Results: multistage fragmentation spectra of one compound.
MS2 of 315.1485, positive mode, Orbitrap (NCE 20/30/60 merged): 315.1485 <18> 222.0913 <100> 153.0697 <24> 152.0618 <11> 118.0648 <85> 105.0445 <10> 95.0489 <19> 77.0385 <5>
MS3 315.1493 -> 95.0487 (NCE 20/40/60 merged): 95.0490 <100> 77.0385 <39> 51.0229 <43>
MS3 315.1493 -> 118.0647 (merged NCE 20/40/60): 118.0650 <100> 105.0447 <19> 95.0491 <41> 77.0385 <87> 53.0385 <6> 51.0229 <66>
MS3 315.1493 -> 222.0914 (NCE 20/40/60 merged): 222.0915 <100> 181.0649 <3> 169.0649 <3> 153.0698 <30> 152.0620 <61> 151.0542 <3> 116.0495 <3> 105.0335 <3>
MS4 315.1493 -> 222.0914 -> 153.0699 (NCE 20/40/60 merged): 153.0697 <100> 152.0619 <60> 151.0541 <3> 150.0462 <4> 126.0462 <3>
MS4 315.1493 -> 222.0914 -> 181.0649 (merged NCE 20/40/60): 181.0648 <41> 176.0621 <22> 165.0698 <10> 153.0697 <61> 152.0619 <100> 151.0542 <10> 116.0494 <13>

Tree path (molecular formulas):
C21H19N2O+ -(C13H11NO)-> C8H8N+
C21H19N2O+ -(C6H7N)-> C15H12NO+ -(C3H3NO)-> C12H9+
C21H19N2O+ -(C6H7N)-> C15H12NO+ -(C2H3N)-> C13H9O+
ADDUCT: [M+H]+
FORMULA: C21H18N2O
SMILES: CC1=Nc2ccccc2C(O)(c2ccccc2)N1c1ccccc1
